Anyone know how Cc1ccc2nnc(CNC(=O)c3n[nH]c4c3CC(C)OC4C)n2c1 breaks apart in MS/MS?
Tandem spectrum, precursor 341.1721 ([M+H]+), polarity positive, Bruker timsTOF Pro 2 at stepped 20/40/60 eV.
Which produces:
- +++ (over 30%): 146.072, 341.173
- ++ (5 to 30%): 92.050, 134.072, 135.056, 163.098, 179.082
- + (up to 5%): 67.018, 80.050, 91.054, 107.061, 117.057
CCS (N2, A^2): 186.8
